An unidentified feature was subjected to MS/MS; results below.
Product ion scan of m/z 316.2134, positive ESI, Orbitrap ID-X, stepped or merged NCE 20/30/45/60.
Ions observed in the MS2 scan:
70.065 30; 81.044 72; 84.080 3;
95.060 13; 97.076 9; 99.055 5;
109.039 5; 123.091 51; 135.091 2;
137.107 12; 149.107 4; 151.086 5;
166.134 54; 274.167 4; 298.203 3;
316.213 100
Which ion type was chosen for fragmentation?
[M+H]+
Neutral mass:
315.2059
Ion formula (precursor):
C17H26N5O+
Q: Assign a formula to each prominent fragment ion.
166.134 C9H16N3+; 123.091 C7H11N2+; 95.060 C5H7N2+; 81.044 C4H5N2+; 70.065 C4H8N+
What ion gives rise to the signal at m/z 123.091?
C7H11N2+
Neutral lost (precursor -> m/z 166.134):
C8H10N2O
Elemental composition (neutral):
C17H25N5O
How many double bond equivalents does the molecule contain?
8
Detected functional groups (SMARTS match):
amide, piperidine, pyrazole
Structure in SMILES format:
CC(C)n1ccc(CC(=O)N2CCCC(c3ccnn3C)C2)n1
